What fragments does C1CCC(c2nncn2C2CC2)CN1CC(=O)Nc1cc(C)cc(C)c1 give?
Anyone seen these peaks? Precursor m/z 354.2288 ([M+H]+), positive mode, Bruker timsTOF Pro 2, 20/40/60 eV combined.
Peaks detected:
96.082|91 <C6H10N+>
134.097|101 <C9H12N+>
136.088|417 <C7H10N3+>
162.103|510 <C9H12N3+>
164.110|38 <C10H14NO+>
205.146|1000 <C11H17N4+>
354.230|798 <C20H28N5O+>
CCS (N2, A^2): 194.1
